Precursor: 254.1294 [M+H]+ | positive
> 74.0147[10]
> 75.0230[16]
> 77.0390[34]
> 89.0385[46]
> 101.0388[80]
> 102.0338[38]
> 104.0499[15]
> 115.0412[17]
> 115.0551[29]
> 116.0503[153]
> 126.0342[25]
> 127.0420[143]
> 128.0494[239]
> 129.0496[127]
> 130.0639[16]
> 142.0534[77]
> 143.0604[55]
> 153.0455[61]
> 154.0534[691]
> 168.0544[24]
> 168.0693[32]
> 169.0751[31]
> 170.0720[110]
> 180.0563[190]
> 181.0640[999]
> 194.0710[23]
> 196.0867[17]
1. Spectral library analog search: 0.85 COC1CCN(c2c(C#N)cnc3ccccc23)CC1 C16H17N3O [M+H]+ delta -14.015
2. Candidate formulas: C7H17ClFN7 (+1.3 ppm), C15H15N3O (+2.4 ppm), C7H19N5O3S (+5.0 ppm), C10H15F4N3 (+7.6 ppm); 11 CHNOPSFCl formulas within 10 ppm
3. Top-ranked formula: C15H15N3O
4. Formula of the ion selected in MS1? C15H16N3O+
5. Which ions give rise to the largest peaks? 180.0563 C11H6N3+; 154.0534 C10H6N2+; 128.0494 C9H6N+
6. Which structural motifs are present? alcohol; nitrile; benzene ring; pyridine; piperidine
7. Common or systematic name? 4-(4-hydroxypiperidin-1-yl)quinoline-3-carbonitrile
8. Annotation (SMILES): N#Cc1cnc2ccccc2c1N1CCC(O)CC1
9. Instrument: Bruker timsTOF Pro 2
10. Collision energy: 60 eV
11. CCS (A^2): 157.9
